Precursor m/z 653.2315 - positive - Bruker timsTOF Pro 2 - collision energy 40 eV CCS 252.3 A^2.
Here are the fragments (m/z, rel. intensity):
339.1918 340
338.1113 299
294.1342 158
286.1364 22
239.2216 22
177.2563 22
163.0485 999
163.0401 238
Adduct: [2M+Na]+
Neutral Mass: 315.1219
Precursor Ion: C32H34N6NaO8+
Fragments: 338.1113 C16H17N3NaO4+, 163.0401 C9H7O3+
Formula: C16H17N3O4
Rdbe: 10
Groups: carboxylic acid; amide; benzene ring; pyrazole
Smiles: CCn1ccc(C(=O)N2CCOc3ccccc3C2C(=O)O)n1
Name: 4-(1-ethyl-1H-pyrazole-3-carbonyl)-2,3,4,5-tetrahydro-1,4-benzoxazepine-5-carboxylic acid
